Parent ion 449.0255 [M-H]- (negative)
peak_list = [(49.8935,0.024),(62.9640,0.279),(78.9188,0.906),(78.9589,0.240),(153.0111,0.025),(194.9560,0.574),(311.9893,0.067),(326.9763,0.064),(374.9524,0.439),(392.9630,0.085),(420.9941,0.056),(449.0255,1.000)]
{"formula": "C19H20BrN2O4P", "fragments": "420.9941 C17H15BrN2O4P-; 392.9630 C15H11BrN2O4P-; 374.9524 C15H9BrN2O3P-; 194.9560 C7H4BrN2-; 78.9589 O3P-; 78.9188 Br-", "neutral_losses": "C2H4 (ethylene) to 420.9941", "rdbe": "11", "class": "Benzene and substituted derivatives / Anilides", "smiles": "CCOP(=O)(Cc1ccc(C(=O)Nc2ccc(Br)cc2C#N)cc1)OCC", "name": "Ibrolipim", "instrument": "Orbitrap ID-X, MSn scans merged into one pseudo-MS2", "collision_energy": "NCE 20/40/45/60 merged"}
